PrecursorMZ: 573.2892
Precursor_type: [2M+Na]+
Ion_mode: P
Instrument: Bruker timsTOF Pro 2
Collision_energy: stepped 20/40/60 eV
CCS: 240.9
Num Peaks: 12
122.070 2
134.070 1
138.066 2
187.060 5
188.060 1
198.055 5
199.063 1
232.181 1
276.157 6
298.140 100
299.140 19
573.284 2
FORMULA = C12H17N7O
FRAGMENTS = 298.140 C12H17N7NaO+; 187.060 C7H8N4NaO+
SMILES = Cc1cc(NC(=O)NC2CCCn3ncnc32)n(C)n1
NAME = 3-(1,3-dimethyl-1H-pyrazol-5-yl)-1-{5H,6H,7H,8H-[1,2,4]triazolo[1,5-a]pyridin-8-yl}urea
